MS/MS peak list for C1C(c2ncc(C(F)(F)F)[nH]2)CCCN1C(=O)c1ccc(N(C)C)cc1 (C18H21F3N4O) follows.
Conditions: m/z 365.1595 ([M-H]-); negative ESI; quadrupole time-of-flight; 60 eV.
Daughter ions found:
MEDIUM, 5-30%: m/z 87.9999,161.0331 [C6H4F3N2-],187.0490 [C8H6F3N2-],189.0639 [C8H8F3N2-],201.0655 [C9H8F3N2-],216.0755 [C9H9F3N3-]
STRONG, 30-100%: m/z 148.0253 [C5H3F3N2-],349.1266 [C17H16F3N4O-]
